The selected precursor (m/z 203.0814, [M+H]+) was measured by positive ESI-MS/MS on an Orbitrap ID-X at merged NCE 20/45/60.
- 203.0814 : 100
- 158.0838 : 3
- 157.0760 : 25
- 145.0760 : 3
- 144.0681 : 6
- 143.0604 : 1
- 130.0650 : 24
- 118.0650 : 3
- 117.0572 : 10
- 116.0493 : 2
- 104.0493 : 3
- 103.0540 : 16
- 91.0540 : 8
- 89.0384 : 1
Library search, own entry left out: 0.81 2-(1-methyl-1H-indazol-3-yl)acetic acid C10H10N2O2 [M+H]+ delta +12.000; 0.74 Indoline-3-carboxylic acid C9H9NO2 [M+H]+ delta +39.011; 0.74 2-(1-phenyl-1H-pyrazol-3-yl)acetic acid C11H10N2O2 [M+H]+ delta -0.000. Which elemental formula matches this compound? C11H10N2O2. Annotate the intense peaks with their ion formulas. 157.0760 C10H9N2+; 144.0681 C9H8N2+. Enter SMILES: O=C(O)Cn1cncc1-c1ccccc1.
